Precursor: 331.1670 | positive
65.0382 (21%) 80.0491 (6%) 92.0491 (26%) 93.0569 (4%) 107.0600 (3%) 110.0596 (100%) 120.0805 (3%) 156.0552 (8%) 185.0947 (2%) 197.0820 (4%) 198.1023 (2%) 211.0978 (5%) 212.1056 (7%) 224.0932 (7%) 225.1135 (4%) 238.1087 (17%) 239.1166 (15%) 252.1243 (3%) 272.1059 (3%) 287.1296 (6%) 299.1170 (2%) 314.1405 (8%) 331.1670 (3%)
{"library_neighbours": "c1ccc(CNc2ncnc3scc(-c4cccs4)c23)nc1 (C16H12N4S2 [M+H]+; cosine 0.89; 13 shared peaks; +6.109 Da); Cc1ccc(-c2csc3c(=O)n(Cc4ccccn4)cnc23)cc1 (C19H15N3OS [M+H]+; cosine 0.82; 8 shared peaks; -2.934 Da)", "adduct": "[M+H]+", "neutral_mass": "330.1593", "formula": "C19H18N6", "smiles": "Cc1ccc(-n2ncc3c(NCc4ccccn4)ncnc32)cc1C", "instrument": "Orbitrap ID-X", "collision_energy": "60% (normalized)"}
